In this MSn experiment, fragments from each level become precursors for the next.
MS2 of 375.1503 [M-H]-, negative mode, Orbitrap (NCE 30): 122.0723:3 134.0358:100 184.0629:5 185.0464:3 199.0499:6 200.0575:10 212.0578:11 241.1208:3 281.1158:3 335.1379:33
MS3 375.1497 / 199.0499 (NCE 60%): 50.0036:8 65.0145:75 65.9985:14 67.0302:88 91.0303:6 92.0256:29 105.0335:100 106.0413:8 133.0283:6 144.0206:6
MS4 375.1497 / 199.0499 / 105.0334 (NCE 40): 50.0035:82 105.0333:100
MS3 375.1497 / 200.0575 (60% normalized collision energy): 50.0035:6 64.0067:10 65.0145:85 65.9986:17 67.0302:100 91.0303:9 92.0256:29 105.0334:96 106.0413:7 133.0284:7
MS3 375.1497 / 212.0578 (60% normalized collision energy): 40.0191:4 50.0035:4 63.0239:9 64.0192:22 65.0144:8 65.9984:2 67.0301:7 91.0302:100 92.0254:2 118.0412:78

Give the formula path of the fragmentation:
C16H17F2N8O-, minus C7H11F2N3 gives C9H6N5O-
C16H17F2N8O-, minus C6H11F2N3 gives C10H6N5O-
Formula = C16H18F2N8O
Smiles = O=C(Nc1cnn(Cc2nnc3n2CCCC3)c1)c1ccnn1CC(F)F
